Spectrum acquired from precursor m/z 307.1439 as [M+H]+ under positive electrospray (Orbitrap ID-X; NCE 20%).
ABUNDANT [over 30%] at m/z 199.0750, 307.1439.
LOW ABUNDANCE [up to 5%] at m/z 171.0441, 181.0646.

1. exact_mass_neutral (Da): 306.1368
2. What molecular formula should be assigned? C19H18N2O2
3. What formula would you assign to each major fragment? 199.0750 C13H11O2+
4. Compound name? 2-ethoxy-N-(3-pyridinylmethyl)-1-naphthamide
5. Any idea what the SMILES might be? CCOc1ccc2ccccc2c1C(=O)NCc1cccnc1
